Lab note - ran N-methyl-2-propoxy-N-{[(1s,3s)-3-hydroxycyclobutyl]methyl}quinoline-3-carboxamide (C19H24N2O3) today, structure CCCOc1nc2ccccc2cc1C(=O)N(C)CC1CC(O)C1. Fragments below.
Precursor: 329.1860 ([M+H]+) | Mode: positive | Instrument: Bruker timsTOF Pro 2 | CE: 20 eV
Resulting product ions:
INTENSE [above 30% of base peak]:
172.040	203.082	214.087	269.129	287.140
MODERATE [5-30%]:
98.098	185.072	311.176	329.187
FAINT [below 5%]:
174.056	190.051
